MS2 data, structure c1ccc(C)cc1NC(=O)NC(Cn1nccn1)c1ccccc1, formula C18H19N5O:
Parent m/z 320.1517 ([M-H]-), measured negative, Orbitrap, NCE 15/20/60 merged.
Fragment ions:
high, above 30% of base peak: 106.0653 / 68.0247 | mid, 5-30%: 251.1171 / 118.0652
